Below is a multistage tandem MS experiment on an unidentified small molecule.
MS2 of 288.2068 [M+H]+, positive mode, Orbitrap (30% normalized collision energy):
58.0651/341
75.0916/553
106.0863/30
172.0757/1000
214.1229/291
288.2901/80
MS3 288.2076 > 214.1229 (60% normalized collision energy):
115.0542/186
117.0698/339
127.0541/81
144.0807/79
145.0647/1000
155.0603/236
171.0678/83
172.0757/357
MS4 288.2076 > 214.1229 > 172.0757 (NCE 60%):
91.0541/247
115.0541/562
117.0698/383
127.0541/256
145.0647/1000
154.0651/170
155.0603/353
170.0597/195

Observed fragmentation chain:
C17H26N3O+ -(C3H10N2)-> C14H16NO+ -(C3H6)-> C11H10NO+
FORMULA: C17H25N3O
SMILES: CC(C)Oc1ccc(-c2c[nH]cc2CN(C)CCN)cc1
